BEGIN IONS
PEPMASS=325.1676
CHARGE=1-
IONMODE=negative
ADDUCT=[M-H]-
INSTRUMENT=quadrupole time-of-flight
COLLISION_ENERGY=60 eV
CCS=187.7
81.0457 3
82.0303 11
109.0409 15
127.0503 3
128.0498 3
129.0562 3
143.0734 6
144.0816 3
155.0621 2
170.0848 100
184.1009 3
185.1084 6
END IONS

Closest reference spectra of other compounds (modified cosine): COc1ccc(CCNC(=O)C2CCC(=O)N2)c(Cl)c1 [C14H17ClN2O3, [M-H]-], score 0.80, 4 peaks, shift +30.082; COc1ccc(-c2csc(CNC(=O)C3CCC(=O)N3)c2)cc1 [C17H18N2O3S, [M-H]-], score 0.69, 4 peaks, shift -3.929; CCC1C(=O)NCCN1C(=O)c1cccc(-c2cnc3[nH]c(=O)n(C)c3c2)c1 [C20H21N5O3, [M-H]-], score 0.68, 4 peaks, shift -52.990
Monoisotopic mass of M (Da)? 326.1743
Formula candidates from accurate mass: C12H28Cl2N6 (-1.1 ppm), C15H23FN4O3 (-1.7 ppm), C18H22N4O2 (+1.8 ppm), C18H30OS2 (+3.3 ppm), C13H22F4N4O (+5.8 ppm); 32 CHNOPSFCl formulas within 10 ppm
Give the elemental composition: C18H22N4O2
Which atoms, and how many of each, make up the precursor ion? C18H21N4O2-
Major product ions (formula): 185.1084 C12H13N2-; 170.0848 C11H10N2-; 143.0734 C10H9N-; 127.0503 C5H7N2O2-; 109.0409 C5H5N2O-; 82.0303 C4H4NO-; 81.0457 C4H5N2-
SMILES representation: Cc1cc(C)n(-c2ccc(CCNC(=O)C3CCC(=O)N3)cc2)n1
Give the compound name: N-{2-[4-(3,5-dimethyl-1H-pyrazol-1-yl)phenyl]ethyl}-5-oxopyrrolidine-2-carboxamide
